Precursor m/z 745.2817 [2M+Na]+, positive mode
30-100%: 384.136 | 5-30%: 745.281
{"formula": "C18H23N3O3S", "precursor_ion": "C36H46N6NaO6S2+", "instrument": "Bruker timsTOF Pro 2", "collision_energy": "20 eV", "ccs": "276.2"}
